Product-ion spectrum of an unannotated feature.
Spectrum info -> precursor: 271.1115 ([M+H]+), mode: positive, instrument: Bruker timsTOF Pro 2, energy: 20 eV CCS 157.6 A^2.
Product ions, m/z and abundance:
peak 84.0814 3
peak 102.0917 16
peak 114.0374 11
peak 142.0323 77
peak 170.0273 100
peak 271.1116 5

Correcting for [M+H]+, the parent compound comes out at 271.1115 - 1.0073 = 270.1042 Da.
Got 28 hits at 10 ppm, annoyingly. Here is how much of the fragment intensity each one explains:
C10H12F2N6O +0.6 ppm, 56%
C12H18N2O3S +1.5 ppm, 98%
C9H19FN2O4S -2.7 ppm, 13%
C7H19ClN6OS +4.7 ppm, 13%
C8H18N2O8 -7.7 ppm, 8%
m/z 114.0374 fits C12H18N2O3S (as C5H8NS+) and rules out C10H12F2N6O.
The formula C12H18N2O3S best accounts for the observed fragments, at +1.5 ppm and RDBE 5.
Product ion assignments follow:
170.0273 C7H8NO2S+, loss of C5H11NO
142.0323 C6H8NOS+, loss of C6H11NO2
114.0374 C5H8NS+, loss of C7H11NO3
102.0917 C5H12NO+, loss of C7H7NO2S
84.0814 C5H10N+, loss of C7H9NO3S; tetrahydropyridinium (piperidine type)
Suggested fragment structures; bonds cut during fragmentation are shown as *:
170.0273 *C(=O)Cn1c(C)c(C)sc1=O
142.0323 *Cn1c(C)c(C)sc1=O
102.0917 *N1CCCC(O)C1
84.0814 *C1CCCN(*)C1
With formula C12H18N2O3S, the structure that explains the spectrum is Cc1sc(=O)n(CC(=O)N2CCCC(O)C2)c1C.
